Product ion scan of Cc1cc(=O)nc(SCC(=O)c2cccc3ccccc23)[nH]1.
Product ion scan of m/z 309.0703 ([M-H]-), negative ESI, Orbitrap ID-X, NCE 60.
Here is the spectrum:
41.998=0.197 (CNO-)
57.975=0.074
65.998=0.030
70.983=0.298
81.045=0.096 (C4H5N2-)
93.009=0.099 (C4HN2O-)
108.033=0.042 (C5H4N2O-)
109.040=0.043 (C5H5N2O-)
125.035=0.059
153.013=0.023 (C6H5N2OS-)
154.021=1.000 (C6H6N2OS-)
166.066=0.148
173.043=0.109 (C11H9S-)
